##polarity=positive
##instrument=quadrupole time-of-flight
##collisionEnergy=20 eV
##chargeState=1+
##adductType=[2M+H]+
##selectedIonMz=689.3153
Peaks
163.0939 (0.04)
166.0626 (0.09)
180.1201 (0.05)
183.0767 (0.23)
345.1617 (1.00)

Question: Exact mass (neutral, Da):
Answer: 344.1536
Question: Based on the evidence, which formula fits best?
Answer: C19H21FN2O3
Question: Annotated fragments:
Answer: 183.0767 C8H11N2O3+
Question: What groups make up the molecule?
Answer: amide; benzene ring; furan; aryl fluoride
Question: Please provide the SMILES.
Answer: CC(NC(=O)c1ccoc1)C(=O)NC(c1ccc(F)cc1)C1CCC1
